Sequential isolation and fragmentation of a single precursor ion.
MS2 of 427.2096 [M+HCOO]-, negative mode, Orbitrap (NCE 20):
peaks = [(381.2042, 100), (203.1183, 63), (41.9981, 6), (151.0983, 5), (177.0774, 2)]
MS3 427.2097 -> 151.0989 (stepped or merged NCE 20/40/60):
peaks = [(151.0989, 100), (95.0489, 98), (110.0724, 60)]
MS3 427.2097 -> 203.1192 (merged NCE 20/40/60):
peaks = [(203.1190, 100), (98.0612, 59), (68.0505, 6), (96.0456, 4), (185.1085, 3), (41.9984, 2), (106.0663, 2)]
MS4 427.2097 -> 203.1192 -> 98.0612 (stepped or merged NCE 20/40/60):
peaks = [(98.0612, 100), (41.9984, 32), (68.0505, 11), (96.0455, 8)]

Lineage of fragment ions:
C21H27N6O4- -(C14H16N2O4)-> C7H11N4-
C21H27N6O4- -(C9H12N4O3)-> C12H15N2O- -(C7H7N)-> C5H8NO-
Q: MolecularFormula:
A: C20H26N6O2
Q: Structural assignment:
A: Cc1nnc2n1CC(NC(=O)Nc1cccc(CN3CCCCC3=O)c1)CC2
